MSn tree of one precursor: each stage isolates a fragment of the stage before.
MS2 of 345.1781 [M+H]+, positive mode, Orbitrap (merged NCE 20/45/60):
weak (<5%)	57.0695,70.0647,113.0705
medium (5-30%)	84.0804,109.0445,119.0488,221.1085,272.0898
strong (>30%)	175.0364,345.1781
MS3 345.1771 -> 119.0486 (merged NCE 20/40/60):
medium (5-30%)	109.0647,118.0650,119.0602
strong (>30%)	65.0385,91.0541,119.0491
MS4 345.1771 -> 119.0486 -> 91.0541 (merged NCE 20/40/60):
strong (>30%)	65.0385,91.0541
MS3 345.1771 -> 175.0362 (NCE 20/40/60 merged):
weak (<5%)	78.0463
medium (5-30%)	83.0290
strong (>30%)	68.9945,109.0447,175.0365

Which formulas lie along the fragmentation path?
C17H24F3N2O2+ -(C9H17F3N2O)-> C8H7O+ -(CO)-> C7H7+
C17H24F3N2O2+ -(C9H18N2O)-> C8H6F3O+
From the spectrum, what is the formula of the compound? C17H23F3N2O2
Connectivity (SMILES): CC(C)(C)NC(=O)C1CCN(Cc2ccc(OC(F)(F)F)cc2)C1
Compound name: N-tert-butyl-1-{[4-(trifluoromethoxy)phenyl]methyl}pyrrolidine-3-carboxamide
